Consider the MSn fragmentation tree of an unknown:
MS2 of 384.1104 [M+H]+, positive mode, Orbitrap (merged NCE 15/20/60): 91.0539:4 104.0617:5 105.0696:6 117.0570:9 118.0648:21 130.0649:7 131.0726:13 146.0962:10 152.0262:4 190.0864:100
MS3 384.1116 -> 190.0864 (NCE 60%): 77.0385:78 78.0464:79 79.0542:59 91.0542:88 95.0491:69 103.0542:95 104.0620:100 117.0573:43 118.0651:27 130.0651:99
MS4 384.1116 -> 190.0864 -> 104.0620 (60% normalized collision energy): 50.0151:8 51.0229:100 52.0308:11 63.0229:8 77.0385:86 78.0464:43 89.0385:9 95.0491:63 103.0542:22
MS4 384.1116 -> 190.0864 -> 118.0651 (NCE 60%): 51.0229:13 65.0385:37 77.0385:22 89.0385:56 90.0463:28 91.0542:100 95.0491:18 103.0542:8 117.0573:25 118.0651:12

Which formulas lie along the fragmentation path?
C20H19ClN3O3+ -(C9H7ClN2O)-> C11H12NO2+ -(C3H4NO2)-> C8H8+
C20H19ClN3O3+ -(C9H7ClN2O)-> C11H12NO2+ -(C3H4O2)-> C8H8N+
{"formula": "C20H18ClN3O3", "smiles": "O=C(NC(C)c1cccc(N2CCOC2=O)c1)c1cc2cc(Cl)ccc2[nH]1"}
